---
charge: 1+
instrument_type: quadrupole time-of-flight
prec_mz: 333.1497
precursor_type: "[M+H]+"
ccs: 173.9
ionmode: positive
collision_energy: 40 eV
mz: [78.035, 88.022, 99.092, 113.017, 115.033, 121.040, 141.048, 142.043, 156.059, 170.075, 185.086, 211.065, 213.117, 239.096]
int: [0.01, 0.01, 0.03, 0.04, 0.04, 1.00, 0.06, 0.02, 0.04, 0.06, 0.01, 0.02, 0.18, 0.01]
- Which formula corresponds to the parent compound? C15H20N6OS
- Molecular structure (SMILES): CCc1nsc(N2CCCN(C(=O)Nc3cccnc3)CC2)n1
